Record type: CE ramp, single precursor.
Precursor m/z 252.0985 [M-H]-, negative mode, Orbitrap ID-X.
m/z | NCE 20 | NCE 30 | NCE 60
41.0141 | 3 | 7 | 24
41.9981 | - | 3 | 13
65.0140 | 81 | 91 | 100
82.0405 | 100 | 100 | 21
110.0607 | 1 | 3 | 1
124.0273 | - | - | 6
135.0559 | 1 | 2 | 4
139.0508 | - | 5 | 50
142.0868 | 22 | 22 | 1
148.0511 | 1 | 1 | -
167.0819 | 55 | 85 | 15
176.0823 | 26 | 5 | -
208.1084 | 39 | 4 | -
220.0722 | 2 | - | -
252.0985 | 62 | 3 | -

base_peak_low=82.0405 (C3H4N3-); base_peak_high=65.0140 (C3HN2-)
- Assigned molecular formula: C11H15N3O4
- Output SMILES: COC1(CC(=O)Nc2cc(C(=O)O)[nH]n2)CCC1
